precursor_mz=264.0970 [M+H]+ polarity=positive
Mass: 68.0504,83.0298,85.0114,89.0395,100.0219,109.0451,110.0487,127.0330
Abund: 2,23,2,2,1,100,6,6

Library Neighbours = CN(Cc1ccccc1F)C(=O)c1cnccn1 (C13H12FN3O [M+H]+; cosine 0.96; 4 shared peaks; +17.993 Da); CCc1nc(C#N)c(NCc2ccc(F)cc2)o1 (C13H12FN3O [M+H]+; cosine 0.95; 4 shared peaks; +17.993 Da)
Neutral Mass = 263.0892
Candidate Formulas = C7H14ClN7O2 (-0.1 ppm), C13H14FN3S (+1.8 ppm), C10H15F2N3OS (-2.5 ppm), C12H13N3O4 (-3.4 ppm), C5H13ClF3N7 (+9.2 ppm); 20 CHNOPSFCl formulas within 10 ppm
Formula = C13H14FN3S
Diagnostic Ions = 109.0451 = fluorobenzyl
Rdbe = 8
Smiles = Fc1ccccc1CNCc1nnc(C2CC2)s1
Name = [(5-cyclopropyl-1,3,4-thiadiazol-2-yl)methyl][(2-fluorophenyl)methyl]amine
Instrument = Bruker timsTOF Pro 2
Collision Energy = 60 eV
Ccs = 159.5
